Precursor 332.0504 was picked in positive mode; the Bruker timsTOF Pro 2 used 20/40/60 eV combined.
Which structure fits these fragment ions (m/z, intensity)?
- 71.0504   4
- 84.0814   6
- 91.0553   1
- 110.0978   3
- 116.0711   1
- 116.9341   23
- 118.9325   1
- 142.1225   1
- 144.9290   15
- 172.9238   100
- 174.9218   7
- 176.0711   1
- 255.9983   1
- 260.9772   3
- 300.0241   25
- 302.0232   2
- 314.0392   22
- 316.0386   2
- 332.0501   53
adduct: [M+H]+
precursor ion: C13H19BrNO4+
fragments: 314.0392 C13H17BrNO3+; 300.0241 C12H15BrNO3+; 172.9238 C5H2BrO2+; 144.9290 C4H2BrO+; 116.9341 C3H2Br+
neutral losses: H2O (water) to 314.0392, CH4O (methanol) to 300.0241
formula: C13H18BrNO4
smiles: COCC1CN(C(=O)c2coc(Br)c2)CC(C)(C)O1
